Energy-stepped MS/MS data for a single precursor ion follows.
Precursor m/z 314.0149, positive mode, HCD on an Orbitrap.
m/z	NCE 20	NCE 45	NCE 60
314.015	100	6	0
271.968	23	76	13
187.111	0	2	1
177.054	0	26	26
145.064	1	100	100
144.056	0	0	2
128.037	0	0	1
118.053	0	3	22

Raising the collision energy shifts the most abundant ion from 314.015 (C11H13IN3+) to 145.064 (C8H7N3+).
adduct: [M+H]+
formula: C11H12IN3
smiles: CC(C)Nc1ncnc2ccc(I)cc12
name: 6-iodo-N-(propan-2-yl)quinazolin-4-amine
